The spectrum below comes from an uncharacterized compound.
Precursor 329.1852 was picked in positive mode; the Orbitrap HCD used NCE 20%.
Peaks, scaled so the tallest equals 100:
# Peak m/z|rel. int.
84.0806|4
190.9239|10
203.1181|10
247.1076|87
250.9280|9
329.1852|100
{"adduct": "[M+H]+", "formula": "C19H24N2O3", "smiles": "CC(C)CN1C(=O)c2ccc(C(=O)NC3CCCCC3)cc2C1=O"}
